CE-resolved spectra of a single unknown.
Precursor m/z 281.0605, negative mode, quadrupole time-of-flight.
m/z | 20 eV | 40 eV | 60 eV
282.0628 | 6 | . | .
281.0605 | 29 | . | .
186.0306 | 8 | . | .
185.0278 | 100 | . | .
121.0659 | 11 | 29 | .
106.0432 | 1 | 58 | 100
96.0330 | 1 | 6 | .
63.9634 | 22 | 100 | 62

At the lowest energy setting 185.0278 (C8H9O3S-) is the base peak; at the highest, 106.0432 (C7H6O-) is.
Adduct: [M-H]-
Fragments: 185.0278 C8H9O3S-, 121.0659 C8H9O-, 106.0432 C7H6O-, 63.9634 O2S-
Formula: C12H14N2O4S
Smiles: COc1cccc(CS(=O)(=O)Nc2cc(C)on2)c1
